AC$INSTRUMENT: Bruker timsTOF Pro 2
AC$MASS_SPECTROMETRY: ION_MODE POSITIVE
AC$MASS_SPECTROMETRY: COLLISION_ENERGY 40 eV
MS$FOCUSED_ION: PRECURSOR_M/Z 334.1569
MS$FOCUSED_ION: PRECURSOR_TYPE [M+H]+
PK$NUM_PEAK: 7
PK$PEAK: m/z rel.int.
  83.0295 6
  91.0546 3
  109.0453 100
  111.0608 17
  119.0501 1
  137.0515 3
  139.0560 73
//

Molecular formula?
C17H20FN3O3
Elucidated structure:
COc1ccc(F)cc1CN1CCN(C(=O)c2cc(C)no2)CC1
